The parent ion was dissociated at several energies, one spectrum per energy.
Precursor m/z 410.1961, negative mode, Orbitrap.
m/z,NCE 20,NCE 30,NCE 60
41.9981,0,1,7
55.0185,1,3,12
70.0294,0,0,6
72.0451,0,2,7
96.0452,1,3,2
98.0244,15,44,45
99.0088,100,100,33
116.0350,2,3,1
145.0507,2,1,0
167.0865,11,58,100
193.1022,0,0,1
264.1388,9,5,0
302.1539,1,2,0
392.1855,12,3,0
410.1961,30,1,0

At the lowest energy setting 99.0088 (C4H3O3-) is the base peak; at the highest, 167.0865 (C13H11-) is.
{"adduct": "[M-H]-", "fragments": "392.1855 C24H26NO4-, 167.0865 C13H11-, 99.0088 C4H3O3-, 98.0244 C4H4NO2-, 55.0185 C3H3O-", "formula": "C24H29NO5", "class": "Benzene and substituted derivatives / Biphenyls and derivatives", "smiles": "CCOC(=O)C(C)CC(Cc1ccc(-c2ccccc2)cc1)NC(=O)CCC(=O)O", "name": "Sacubitril"}
